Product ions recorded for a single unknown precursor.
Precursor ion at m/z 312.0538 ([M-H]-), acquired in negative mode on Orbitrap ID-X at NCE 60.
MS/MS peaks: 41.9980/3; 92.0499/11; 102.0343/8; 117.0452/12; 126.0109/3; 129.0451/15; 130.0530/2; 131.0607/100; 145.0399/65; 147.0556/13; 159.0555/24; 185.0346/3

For [M-H]- the neutral molecule weighs 312.0538 + 1.0073 = 313.0611.
Formula: C16H12ClN3O2, -2.3 ppm, RDBE 12 (one of 30 candidates at 5 ppm).
What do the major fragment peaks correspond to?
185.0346 C10H5N2O2-, loss of C6H6ClN
159.0555 C9H7N2O-, loss of C7H4ClNO
147.0556 C8H7N2O-, loss of C8H4ClNO
145.0399 C8H5N2O-, loss of C8H6ClNO
131.0607 C8H7N2-, loss of C8H4ClNO2
129.0451 C8H5N2-, loss of C8H6ClNO2
117.0452 C7H5N2-, loss of C9H6ClNO2
102.0343 C7H4N-, loss of C9H7ClN2O2
92.0499 C6H6N-, loss of C10H5ClN2O2
Which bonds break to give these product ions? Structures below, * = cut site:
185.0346 *C(=O)Cn1c(=O)cnc2ccccc21
159.0555 *Cn1c(=O)cnc2ccccc21
147.0556 *n1c(=O)cnc2ccccc21
145.0399 *n1c(=O)cnc2ccccc21
Spectrum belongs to N-(4-chlorophenyl)-2-(2-oxo-1(2H)-quinoxalinyl)acetamide (C16H12ClN3O2); structure given as O=C(Cn1c(=O)cnc2ccccc21)Nc1ccc(Cl)cc1.
